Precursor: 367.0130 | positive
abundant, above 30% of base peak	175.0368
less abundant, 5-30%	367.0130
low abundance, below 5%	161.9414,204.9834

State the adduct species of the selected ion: [M+H]+
Possible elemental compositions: C11H4ClF5N6O (+0.5 ppm), C13H10ClF3N2O3S (+1.2 ppm), C11H12ClF5N2S2 (+1.8 ppm), C9H15ClO11S (+9.2 ppm), C12H12Cl2N2O7 (+9.7 ppm); 179 CHNOPSFCl formulas within 10 ppm
Predicted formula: C13H10ClF3N2O3S
Which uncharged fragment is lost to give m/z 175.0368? C5H5ClN2O2S
Top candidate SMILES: CN(Cc1ccc(OC(F)(F)F)cc1)C(=O)c1snc(O)c1Cl
Instrument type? Bruker timsTOF Pro 2
Collision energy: 20 eV
Collision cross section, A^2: 177.6
